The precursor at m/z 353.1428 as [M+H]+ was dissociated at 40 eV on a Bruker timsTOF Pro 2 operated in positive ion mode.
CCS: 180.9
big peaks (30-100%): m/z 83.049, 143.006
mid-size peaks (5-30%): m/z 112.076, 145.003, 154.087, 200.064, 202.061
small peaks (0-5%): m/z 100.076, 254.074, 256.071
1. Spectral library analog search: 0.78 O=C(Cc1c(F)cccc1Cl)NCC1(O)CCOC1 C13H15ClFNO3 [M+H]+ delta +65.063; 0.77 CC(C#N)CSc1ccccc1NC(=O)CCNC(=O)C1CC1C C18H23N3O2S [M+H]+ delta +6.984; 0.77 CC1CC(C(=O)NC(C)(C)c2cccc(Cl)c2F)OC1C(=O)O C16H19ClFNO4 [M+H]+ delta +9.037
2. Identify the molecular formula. C18H22ClFN2O2
3. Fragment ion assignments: 200.064 C10H12ClFN+, 143.006 C7H5ClF+, 83.049 C5H7O+
4. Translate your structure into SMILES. C(=O)(CCNC(=O)C1CC1C)N(Cc1c(F)cccc1Cl)C1CC1
